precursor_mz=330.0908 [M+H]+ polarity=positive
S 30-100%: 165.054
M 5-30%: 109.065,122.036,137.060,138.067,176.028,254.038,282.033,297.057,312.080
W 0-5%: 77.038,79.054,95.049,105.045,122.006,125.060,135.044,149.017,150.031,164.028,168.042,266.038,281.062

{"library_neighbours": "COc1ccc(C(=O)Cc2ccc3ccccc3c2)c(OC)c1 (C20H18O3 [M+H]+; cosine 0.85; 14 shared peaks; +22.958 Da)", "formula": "C16H15N3O3S", "smiles": "COc1ccc(C(=O)Nc2c(C)ccc3nsnc23)c(OC)c1", "instrument": "Orbitrap ID-X", "collision_energy": "NCE 60"}
